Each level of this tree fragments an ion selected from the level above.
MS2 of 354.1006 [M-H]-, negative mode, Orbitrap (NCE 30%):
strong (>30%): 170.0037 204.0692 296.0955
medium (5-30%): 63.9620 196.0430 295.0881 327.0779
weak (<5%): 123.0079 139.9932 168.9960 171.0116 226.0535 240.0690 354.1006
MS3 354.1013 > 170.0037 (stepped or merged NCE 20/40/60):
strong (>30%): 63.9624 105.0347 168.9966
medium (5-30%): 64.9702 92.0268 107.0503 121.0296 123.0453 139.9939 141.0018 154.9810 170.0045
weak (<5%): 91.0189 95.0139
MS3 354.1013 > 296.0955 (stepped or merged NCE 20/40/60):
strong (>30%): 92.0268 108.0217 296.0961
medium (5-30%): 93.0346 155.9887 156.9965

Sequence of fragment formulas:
C16H20NO6S- -(C9H14NO3)-> C7H6O3S-
C16H20NO6S- -(C2H2O2)-> C14H18NO4S-
FORMULA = C16H21NO6S
SMILES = COc1cc(C(=O)O)ccc1S(=O)(=O)N(CC1CCOC1)C1CC1
